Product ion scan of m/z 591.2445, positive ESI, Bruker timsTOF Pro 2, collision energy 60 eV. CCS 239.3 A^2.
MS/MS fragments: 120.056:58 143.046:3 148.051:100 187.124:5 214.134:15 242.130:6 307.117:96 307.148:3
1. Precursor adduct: [2M+Na]+
2. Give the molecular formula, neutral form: C15H16N4O2
3. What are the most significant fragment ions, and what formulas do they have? 307.117 C15H16N4NaO2+, 148.051 C7H6N3O+, 120.056 C6H6N3+
4. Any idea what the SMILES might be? Cn1ccc(-c2noc(-c3noc4c3CCCCC4)n2)c1
